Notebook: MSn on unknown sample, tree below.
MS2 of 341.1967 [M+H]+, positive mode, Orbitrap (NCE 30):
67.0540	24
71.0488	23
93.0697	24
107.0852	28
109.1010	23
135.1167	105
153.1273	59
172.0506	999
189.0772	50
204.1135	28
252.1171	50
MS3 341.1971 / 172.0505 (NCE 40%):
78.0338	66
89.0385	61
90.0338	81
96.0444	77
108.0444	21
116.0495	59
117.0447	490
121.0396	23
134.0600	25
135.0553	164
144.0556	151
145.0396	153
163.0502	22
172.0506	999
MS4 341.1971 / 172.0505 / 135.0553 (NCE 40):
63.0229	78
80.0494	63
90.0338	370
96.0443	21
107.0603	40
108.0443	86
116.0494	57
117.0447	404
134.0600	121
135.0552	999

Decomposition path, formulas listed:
C19H25N4O2+, minus C10H19NO gives C9H6N3O+
{"formula": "C19H24N4O2", "smiles": "O=C(NC1CCOC2(CCCCC2)C1)c1cccnc1-n1cccn1"}
